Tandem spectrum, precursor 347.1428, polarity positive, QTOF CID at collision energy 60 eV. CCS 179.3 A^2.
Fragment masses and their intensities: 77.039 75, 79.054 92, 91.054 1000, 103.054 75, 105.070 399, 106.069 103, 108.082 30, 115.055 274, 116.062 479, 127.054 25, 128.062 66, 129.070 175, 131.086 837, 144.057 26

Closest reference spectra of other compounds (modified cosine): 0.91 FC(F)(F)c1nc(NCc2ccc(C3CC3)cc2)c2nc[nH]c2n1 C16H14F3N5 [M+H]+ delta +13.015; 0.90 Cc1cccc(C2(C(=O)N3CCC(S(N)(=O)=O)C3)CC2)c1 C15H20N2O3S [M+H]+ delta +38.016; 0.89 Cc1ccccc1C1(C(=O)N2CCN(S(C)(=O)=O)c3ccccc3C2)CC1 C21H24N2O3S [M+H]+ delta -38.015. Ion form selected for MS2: [M+H]+. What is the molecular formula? C18H22N2O3S. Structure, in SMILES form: Cc1ccc(CC(C)C(=O)Nc2cccc(CS(N)(=O)=O)c2)cc1.
